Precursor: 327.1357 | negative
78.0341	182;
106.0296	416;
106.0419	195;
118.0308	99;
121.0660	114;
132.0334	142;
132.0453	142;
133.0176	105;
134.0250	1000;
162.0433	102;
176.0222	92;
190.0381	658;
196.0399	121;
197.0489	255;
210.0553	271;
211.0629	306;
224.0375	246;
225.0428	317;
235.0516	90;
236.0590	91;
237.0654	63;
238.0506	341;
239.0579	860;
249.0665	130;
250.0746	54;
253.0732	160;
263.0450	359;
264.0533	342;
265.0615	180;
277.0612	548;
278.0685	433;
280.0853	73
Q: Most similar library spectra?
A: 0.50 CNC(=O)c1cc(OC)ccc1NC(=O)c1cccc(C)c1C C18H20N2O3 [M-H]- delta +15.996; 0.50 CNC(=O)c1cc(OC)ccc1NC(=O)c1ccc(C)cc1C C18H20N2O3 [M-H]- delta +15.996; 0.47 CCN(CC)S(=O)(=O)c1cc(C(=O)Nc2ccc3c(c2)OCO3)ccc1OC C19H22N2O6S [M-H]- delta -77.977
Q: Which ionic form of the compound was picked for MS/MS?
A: [M-H]-
Q: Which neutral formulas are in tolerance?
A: C13H23F3N2O2S (-0.8 ppm), C18H20N2O4 (+2.0 ppm), C13H29ClN2OS2 (+6.1 ppm); 50 CHNOPSFCl formulas within 10 ppm
Q: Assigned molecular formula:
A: C18H20N2O4
Q: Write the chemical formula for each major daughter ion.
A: 278.0685 C16H10N2O3-, 249.0665 C15H9N2O2-, 190.0381 C9H6N2O3-, 162.0433 C8H6N2O2-, 132.0453 C8H6NO-, 121.0660 C8H9O-, 118.0308 C7H4NO-, 106.0419 C7H6O-
Q: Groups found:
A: amide; methoxy; benzene ring
Q: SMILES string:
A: c1cc(OC)cc(C(=O)NC)c1NC(=O)c1ccc(C)c(OC)c1
Q: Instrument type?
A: Bruker timsTOF Pro 2
Q: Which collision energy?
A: 60 eV
Q: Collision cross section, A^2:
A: 184.1
